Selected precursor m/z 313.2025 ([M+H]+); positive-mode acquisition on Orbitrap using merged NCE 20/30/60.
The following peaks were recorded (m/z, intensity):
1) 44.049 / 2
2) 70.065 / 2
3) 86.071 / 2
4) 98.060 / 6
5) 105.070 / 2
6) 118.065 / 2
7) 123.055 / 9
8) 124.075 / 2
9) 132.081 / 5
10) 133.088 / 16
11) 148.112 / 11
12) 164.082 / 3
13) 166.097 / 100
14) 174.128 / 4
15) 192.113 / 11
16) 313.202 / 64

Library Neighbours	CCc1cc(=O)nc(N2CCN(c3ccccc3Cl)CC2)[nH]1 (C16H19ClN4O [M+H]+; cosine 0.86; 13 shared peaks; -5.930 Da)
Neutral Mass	312.1950
Formula	C18H24N4O
Fragments	166.097 C8H12N3O+; 148.112 C10H14N+; 133.088 C9H11N+
Smiles	Cc1ccc(C)c(N2CCN(c3nc(=O)c(C)c(C)[nH]3)CC2)c1
